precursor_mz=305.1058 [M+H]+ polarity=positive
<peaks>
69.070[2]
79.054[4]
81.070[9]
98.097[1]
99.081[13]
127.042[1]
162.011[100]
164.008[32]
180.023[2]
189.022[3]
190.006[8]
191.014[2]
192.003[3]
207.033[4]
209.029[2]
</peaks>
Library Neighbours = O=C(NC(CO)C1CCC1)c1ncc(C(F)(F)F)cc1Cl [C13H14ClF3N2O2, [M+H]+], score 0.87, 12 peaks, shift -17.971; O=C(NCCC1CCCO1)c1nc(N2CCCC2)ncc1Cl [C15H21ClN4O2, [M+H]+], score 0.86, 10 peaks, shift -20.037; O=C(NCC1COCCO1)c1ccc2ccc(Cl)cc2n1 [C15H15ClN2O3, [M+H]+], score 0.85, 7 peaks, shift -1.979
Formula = C16H17ClN2O2
Fragments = 162.011 C9H5ClN+, 99.081 C6H11O+, 81.070 C6H9+
Smiles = CC1(CNC(=O)c2ccc3ccc(Cl)cc3n2)CCCO1
Instrument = Bruker timsTOF Pro 2
Collision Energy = 40 eV
Ccs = 172.7
